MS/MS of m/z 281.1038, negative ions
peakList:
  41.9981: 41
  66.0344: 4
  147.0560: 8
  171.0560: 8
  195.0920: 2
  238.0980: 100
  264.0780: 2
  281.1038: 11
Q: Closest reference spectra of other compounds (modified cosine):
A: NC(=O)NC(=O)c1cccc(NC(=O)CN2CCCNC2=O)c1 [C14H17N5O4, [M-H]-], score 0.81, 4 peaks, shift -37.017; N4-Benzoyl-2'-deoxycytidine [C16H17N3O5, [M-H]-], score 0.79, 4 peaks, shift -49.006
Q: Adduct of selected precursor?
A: [M-H]-
Q: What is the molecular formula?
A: C15H14N4O2
Q: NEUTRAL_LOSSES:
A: CHNO (isocyanic acid) to 238.0980
Q: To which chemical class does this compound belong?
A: Indolines
Q: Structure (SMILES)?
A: CC(=C1C(=O)Nc2ccc(NC(N)=O)cc21)c1ccc[nH]1
Q: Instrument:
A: Orbitrap ID-X
Q: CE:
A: NCE 30%
